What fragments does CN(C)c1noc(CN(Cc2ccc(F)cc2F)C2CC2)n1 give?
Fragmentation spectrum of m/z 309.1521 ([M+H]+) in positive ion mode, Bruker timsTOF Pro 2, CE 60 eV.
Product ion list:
[101.020, 6] / [107.030, 5] C7H4F+ / [127.036, 100] C7H5F2+.
CCS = 165.1
